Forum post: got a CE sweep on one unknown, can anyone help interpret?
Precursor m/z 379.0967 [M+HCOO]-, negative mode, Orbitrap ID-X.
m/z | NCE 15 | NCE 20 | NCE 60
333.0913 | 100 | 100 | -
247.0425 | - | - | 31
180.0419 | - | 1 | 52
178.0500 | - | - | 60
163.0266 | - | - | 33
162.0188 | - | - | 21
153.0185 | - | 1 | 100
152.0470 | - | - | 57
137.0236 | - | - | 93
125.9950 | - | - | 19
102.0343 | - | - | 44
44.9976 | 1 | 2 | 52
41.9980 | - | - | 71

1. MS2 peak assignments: 333.0913 C16H17N2O4S-; 180.0419 C9H8O4-; 178.0500 C9H8NO3-; 152.0470 C8H8O3-; 41.9980 CNO-
2. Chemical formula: C16H18N2O4S
3. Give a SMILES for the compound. COc1cc(C(=O)NN=Cc2ccsc2C)cc(OC)c1OC
